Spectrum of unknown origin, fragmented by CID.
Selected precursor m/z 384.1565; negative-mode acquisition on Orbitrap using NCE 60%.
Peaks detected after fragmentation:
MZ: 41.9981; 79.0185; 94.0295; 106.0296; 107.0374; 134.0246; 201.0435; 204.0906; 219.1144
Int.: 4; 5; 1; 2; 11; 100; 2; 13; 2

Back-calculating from [M-H]-, 384.1565 + 1.0073 yields a neutral mass of 385.1638 Da.
Candidates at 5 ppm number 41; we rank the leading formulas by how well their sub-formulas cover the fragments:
C20H23N3O5 0.0 ppm, 100%
C13H23N9O3S -1.8 ppm, 100%
C15H24ClN7O3 +2.2 ppm, 100%
C14H24N7O4P +2.7 ppm, 100%
Coverage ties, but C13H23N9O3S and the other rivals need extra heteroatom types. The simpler C20H23N3O5 is right (0.0 ppm; RDBE 11).
Observed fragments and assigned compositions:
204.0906 C11H12N2O2-, loss of C9H10NO3
134.0246 C7H4NO2-, loss of C13H18N2O3
107.0374 C6H5NO-, loss of C14H17N2O4
79.0185 C5H3O-, loss of C15H19N3O4
41.9981 CNO-, loss of C19H22N2O4; cyanate
Substructure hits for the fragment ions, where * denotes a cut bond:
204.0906 *Oc1ccc(NC(=O)C2CCCN2*)cc1
134.0246 *Oc1ccc(NC(*)=O)cc1
107.0374 *Nc1ccc(O*)cc1
The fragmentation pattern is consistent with COc1ccc(NC(=O)C2CCCN2C(=O)C(C)NC(=O)c2ccco2)cc1, formula C20H23N3O5.
